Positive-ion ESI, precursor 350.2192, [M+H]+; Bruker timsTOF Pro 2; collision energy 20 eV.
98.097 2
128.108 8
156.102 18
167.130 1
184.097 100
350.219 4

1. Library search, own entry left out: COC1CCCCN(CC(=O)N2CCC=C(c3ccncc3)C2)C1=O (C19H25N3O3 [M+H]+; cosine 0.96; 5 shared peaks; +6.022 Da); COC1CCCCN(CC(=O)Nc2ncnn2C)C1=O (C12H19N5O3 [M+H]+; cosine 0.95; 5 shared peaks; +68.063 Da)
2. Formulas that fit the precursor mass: C17H27N5O3 (+1.5 ppm), C14H28FN5O4 (-1.7 ppm), C15H29F2N5S (+2.1 ppm), C17H30ClF2N3 (+6.6 ppm), C14H28F5N3O (-9.5 ppm); 19 CHNOPSFCl formulas within 10 ppm
3. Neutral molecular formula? C17H27N5O3
4. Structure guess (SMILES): N1(c2cnn(C)c2)CCN(C(=O)CN2CCCCC(OC)C2=O)CC1
